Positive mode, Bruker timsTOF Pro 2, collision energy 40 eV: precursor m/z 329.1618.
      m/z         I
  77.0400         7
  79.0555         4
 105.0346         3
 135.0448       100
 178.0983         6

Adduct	[M+H]+
Neutral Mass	328.1535
Formula	C17H20N4O3
Precursor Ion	C17H21N4O3+
Diagnostic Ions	77.0400 = phenyl
Smiles	C(NCC1CCc2c(C(N)=O)cnn2C1)c1cccc2c1OCO2
